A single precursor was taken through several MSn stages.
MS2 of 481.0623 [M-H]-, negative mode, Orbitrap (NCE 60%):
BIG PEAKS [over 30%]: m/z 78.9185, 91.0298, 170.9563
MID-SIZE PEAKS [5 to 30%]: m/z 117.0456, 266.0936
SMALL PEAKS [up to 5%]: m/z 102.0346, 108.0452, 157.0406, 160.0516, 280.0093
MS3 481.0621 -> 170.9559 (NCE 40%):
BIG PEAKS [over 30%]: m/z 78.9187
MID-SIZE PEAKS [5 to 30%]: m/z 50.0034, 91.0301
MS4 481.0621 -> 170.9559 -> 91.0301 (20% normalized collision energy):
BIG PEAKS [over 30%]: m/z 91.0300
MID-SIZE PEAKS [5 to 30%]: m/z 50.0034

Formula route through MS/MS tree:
C21H18BrN6O3- -(C16H14N4O3)-> C5H4BrN2- -(BrH)-> C5H3N2-
{"formula": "C21H19BrN6O3", "smiles": "c1ccc(NC(=O)C2CC3CC3N2C(=O)Cn2nc(C(N)=O)c3ccccc32)nc1Br", "name": "Complement factor D-IN-1"}
